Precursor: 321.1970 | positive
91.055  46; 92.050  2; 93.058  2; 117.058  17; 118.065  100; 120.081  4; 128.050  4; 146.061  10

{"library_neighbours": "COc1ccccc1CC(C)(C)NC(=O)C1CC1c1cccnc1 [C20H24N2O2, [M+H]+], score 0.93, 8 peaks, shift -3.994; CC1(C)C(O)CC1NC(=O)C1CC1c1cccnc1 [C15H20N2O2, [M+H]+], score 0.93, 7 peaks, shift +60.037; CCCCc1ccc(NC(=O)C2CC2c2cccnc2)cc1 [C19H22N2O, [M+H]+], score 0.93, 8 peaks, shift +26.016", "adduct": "[M+H]+", "neutral_mass": "320.1889", "candidate_formulas": "C18H25FN2O2 (-0.9 ppm), C21H24N2O (+2.7 ppm), C16H24F4N2 (+6.8 ppm); 18 CHNOPSFCl formulas within 10 ppm", "formula": "C21H24N2O", "precursor_ion": "C21H25N2O+", "fragments": "118.065 C8H8N+; 117.058 C8H7N+; 91.055 C7H7+", "smiles": "O=C(NC1CCCC1Cc1ccccc1)C1CC1c1cccnc1", "instrument": "Bruker timsTOF Pro 2", "collision_energy": "60 eV", "ccs": "183.2"}
